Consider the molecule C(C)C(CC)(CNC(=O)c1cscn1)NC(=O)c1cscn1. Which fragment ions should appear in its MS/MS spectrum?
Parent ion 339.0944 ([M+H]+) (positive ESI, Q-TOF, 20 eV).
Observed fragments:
83.086 3
111.985 8
129.012 100
141.012 3
211.091 65
213.088 4
321.085 5
339.095 11
CCS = 176.7
